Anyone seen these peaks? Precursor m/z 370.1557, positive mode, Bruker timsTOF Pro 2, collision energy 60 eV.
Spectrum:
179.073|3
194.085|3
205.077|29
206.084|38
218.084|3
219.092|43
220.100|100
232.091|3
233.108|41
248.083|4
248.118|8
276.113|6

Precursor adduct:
[M+H]+
Theoretical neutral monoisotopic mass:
369.1477
What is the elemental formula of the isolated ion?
C23H20N3O2+
Major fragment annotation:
276.113 C17H14N3O+; 248.118 C16H14N3+; 248.083 C15H10N3O+; 206.084 C14H10N2+; 205.077 C14H9N2+
How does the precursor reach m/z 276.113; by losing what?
C6H6O
MolecularFormula:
C23H19N3O2
Structure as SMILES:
O=C(NCCOc1ccccc1)c1cc(-c2ccncc2)nc2ccccc12
